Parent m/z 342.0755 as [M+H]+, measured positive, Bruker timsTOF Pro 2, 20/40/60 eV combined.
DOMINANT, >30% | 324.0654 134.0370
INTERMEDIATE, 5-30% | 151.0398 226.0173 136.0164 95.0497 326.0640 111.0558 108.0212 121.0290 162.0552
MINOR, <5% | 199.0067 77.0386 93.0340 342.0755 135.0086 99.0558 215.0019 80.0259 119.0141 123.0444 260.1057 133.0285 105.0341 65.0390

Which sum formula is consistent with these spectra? C13H15N3O6S. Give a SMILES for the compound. COc1cc(S(=O)(=O)NCCc2nc(C)no2)ccc1C(=O)O.
